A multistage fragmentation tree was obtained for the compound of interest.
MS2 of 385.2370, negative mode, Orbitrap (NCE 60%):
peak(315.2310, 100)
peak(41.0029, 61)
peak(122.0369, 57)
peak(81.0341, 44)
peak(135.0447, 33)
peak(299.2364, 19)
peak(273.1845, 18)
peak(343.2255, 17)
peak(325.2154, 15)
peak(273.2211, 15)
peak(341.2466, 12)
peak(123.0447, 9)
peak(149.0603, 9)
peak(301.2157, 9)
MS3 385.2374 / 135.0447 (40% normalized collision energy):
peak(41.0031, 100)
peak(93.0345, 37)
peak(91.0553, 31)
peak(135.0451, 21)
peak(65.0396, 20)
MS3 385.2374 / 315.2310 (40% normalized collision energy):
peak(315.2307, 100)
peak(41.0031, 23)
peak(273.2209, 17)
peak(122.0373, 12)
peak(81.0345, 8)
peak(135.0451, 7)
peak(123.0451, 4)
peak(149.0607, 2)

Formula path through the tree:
C24H33O4-, minus C16H26O2 gives C8H7O2-
{"adduct": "[M-H]-", "formula": "C24H34O4", "smiles": "Oc1cc(O)cc(CCCCCCCCCCCCc2cc(O)cc(O)c2)c1"}
